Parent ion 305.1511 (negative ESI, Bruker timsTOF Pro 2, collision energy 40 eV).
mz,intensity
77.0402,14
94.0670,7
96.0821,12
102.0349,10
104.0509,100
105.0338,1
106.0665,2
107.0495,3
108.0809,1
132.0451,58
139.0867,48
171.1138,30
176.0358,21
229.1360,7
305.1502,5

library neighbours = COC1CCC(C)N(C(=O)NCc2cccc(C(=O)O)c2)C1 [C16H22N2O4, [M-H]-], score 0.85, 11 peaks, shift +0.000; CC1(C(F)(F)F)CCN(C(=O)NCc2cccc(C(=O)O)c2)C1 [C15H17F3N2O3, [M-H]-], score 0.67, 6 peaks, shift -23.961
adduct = [M-H]-
candidate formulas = C16H22N2O4 (+1.4 ppm), C19H21F3 (-3.8 ppm), C14H27O5P (-4.0 ppm), C15H25F2O2P (+7.7 ppm); 24 CHNOPSFCl formulas within 10 ppm
formula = C16H22N2O4
fragments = 176.0358 C9H6NO3-, 171.1138 C8H15N2O2-, 139.0867 C7H11N2O-, 132.0451 C8H6NO-, 104.0509 C7H6N-, 102.0349 C7H4N-, 96.0821 C6H10N-, 77.0402 C6H5-
smiles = COC1(C)CCCN(C(=O)NCc2cccc(C(=O)O)c2)C1
name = 3-{[(3-methoxy-3-methylpiperidine-1-carbonyl)amino]methyl}benzoic acid
